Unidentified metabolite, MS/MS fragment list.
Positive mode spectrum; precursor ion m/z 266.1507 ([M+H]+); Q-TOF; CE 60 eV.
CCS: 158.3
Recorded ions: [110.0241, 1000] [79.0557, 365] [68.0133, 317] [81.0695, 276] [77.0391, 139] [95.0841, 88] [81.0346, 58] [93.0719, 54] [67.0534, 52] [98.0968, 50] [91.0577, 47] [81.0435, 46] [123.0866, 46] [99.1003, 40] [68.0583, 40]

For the [M+H]+ case the neutral comes to 266.1507 - 1.0073 = 265.1434 Da.
Neutral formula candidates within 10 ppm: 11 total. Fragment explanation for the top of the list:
C13H19N3O3 +2.9 ppm, 91%
C8H20ClN7O +6.2 ppm, 58%
C11H16FN7 -6.4 ppm, 51%
C7H20N7O2P +6.8 ppm, 52%
C13H19N3O3 explains the most fragment signal, so it is taken as the formula (+2.9 ppm, 6 rings plus double bonds).
With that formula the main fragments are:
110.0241 C5H4NO2+, loss of C8H16N2O
81.0695 C6H9+, loss of C7H11N3O3
79.0557 C6H7+, loss of C7H13N3O3
77.0391 C6H5+, loss of C7H15N3O3
68.0133 C3H2NO+, loss of C10H18N2O2
Candidate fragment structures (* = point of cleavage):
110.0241 *C(=O)c1ncoc1C
81.0695 *C1(*)CCCCC1
79.0557 *C1(*)CCCCC1
68.0133 *c1ncoc1*
Pretty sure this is Cc1ocnc1C(=O)NC1(CC(N)=O)CCCCC1 - formula checks out as C13H19N3O3.
